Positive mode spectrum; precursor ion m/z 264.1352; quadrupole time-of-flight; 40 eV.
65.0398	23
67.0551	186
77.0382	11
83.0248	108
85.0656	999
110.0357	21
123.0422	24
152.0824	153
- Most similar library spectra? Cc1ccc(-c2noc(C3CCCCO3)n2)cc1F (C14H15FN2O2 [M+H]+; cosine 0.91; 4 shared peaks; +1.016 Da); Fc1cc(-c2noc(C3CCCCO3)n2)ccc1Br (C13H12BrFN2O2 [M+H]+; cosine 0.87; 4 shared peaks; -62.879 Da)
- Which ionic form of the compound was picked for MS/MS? [M+H]+
- Which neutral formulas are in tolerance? C10H18FN3O4 (-0.8 ppm), C13H17N3O3 (+3.5 ppm), C11H14FN7 (-5.9 ppm), C7H18N7O2P (+7.5 ppm), C10H21N3O3S (-9.3 ppm); 11 CHNOPSFCl formulas within 10 ppm
- Identify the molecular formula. C13H17N3O3
- Structure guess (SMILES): CCCc1nc(-c2noc(C3CCCCO3)n2)co1
- Chemical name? 5-(oxan-2-yl)-3-(2-propyl-1,3-oxazol-4-yl)-1,2,4-oxadiazole
